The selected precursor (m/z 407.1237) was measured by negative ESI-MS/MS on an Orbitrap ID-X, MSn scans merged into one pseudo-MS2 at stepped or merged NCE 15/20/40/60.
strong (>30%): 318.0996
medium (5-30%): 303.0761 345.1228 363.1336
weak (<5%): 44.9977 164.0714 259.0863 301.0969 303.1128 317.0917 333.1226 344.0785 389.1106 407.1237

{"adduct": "[M-H]-", "formula": "C22H20N2O6", "smiles": "CCC1(O)C(=O)OCc2c1cc1n(c2=O)C(OCCO)c2cc3ccccc3nc2-1"}
